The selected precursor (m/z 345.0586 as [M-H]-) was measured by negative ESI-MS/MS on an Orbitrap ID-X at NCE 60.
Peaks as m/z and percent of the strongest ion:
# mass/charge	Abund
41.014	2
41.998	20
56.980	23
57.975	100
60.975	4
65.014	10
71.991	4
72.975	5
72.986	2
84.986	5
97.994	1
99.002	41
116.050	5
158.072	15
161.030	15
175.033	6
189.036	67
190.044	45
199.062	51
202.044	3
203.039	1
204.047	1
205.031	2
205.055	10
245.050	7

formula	C14H14N6OS2
smiles	Cc1ccc(-c2nnc(SCC(=O)Nc3nccs3)n2N)cc1
